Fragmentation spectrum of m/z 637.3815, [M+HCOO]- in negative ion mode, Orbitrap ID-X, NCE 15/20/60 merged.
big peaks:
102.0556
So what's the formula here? C31H52N4O7. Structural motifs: ester, amide, tertiary amine, nitro, benzene ring, long alkyl chain. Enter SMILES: CCCCCCCCCCCCCC(=O)NC(COC(=O)CN(C)C)C(OC(=O)CN(C)C)c1ccc([N+](=O)[O-])cc1.
